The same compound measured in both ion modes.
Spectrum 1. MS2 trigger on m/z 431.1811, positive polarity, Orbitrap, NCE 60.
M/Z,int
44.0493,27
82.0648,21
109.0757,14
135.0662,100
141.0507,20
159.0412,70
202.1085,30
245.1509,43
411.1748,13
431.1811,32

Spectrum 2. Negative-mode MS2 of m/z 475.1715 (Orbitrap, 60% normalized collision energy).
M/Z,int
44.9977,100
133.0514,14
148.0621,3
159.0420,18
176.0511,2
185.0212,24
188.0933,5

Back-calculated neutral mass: 430.1738 from 431.1811 as [M+H]+; 430.1733 from 475.1715 as [M+HCOO]-.
1. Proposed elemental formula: C21H21F3N6O
2. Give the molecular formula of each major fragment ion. from the [M+H]+ precursor, 245.1509 C12H17N6+; 202.1085 C10H12N5+; 135.0662 C6H7N4+; 82.0648 C5H8N+; 44.0493 C2H6N+
3. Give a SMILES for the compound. Cc1nnc2ccc(N3CC4CN(C(=O)Cc5cccc(C(F)(F)F)c5)CC4C3)nn12
